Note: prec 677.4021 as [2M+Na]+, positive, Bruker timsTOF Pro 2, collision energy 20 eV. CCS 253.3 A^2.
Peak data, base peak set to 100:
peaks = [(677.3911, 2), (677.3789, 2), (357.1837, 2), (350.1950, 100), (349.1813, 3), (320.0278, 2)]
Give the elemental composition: C18H25N5O
Identify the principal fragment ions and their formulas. 350.1950 C18H25N5NaO+
